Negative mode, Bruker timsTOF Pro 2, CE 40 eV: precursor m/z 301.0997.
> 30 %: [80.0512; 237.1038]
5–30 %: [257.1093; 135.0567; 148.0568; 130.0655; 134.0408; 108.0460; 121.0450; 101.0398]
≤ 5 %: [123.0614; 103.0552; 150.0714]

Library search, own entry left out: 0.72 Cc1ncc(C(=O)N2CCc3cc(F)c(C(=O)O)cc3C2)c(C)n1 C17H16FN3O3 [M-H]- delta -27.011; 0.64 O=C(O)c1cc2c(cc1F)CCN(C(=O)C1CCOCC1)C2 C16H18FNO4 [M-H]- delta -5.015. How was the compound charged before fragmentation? [M-H]-. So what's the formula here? C16H15FN2O3. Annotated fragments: 257.1093 C15H14FN2O-; 237.1038 C15H13N2O-; 148.0568 C9H7FN-; 135.0567 C7H7N2O-; 134.0408 C8H5FN-; 130.0655 C9H8N-; 121.0450 C8H6F-; 108.0460 C6H6NO-. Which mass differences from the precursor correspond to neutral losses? CO2 (carbon dioxide) to 257.1093. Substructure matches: carboxylic acid, amide, benzene ring, aryl fluoride. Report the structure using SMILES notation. Cc1[nH]ccc1C(=O)N1CCc2cc(F)c(C(=O)O)cc2C1.
